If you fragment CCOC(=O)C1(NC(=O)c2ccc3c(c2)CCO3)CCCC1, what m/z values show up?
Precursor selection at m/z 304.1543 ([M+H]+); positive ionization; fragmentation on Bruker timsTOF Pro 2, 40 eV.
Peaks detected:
147.0445 = 1.00 [C9H7O2+]; 119.0495 = 0.08 [C8H7O+]; 91.0545 = 0.08 [C7H7+]
Ion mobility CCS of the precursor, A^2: 171.9
